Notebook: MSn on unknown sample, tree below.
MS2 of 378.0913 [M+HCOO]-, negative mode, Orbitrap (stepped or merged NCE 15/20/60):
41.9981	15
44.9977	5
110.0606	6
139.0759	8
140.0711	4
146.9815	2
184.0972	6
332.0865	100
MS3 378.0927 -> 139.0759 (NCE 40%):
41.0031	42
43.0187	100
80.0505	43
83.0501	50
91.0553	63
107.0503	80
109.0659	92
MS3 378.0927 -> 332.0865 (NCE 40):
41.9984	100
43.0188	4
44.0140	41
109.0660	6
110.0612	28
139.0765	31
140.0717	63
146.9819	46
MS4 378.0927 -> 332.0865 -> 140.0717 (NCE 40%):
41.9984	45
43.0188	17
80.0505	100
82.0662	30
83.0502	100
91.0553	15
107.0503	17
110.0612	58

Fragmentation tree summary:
C16H19ClF2NO5- -(C8H8ClF2NO3)-> C8H11O2-
C16H19ClF2NO5- -(CH2O2)-> C15H17ClF2NO3- -(C8H7ClF2O)-> C7H10NO2-
FORMULA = C15H18ClF2NO3
SMILES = O=C(NC(CCO)C1CCOCC1)c1cc(F)c(F)cc1Cl
